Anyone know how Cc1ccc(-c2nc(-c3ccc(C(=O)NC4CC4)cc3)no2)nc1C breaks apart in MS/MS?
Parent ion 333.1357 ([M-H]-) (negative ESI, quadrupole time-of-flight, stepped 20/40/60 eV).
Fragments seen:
(116.0388) 53 (C7H4N2-)
(170.0719) 4 (C10H8N3-)
(174.0673) 33 (C9H8N3O-)
(182.0704) 18 (C11H8N3-)
(200.0843) 100 (C11H10N3O-)
(333.1356) 91 (C19H17N4O2-)
Collision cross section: 198.5
